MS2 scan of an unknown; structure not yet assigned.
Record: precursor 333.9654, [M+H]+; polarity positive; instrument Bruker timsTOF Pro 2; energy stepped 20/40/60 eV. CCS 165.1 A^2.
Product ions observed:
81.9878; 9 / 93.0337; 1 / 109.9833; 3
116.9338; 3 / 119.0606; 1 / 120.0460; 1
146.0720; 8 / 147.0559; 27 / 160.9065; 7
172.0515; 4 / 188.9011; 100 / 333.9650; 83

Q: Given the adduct [M+H]+, what is the neutral mass? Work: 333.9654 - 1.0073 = 332.9581 Da.
Elemental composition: C13H8BrN3OS, +2.9 ppm, RDBE 11.
Peak-by-peak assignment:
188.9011 C5H2BrOS+, loss of C8H7N3
172.0515 C9H6N3O+, loss of C4H3BrS
160.9065 C4H2BrS+, loss of C9H7N3O
146.0720 C8H8N3+, loss of C5HBrOS
81.9878 C4H2S+, loss of C9H7BrN3O
So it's O=C(Nc1ccc2nccnc2c1)c1sccc1Br, which fits C13H8BrN3OS.
